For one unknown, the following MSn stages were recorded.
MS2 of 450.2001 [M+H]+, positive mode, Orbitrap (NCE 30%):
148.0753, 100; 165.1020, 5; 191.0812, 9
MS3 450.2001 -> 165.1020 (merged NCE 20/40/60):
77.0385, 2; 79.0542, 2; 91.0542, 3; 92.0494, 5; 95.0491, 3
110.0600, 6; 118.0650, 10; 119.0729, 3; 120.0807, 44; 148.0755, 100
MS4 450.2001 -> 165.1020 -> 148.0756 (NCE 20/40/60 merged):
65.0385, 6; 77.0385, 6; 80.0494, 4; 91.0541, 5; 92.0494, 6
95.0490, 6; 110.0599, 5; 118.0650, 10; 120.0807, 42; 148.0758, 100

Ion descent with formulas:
C23H27F3N3O3+ -(C14H14F3NO2)-> C9H13N2O+ -(H3N)-> C9H10NO+
{"formula": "C23H26F3N3O3", "smiles": "O=C(NCc1cc2c([nH]c1=O)CCC2)NC(c1cccc(C(F)(F)F)c1)C1CCOCC1"}
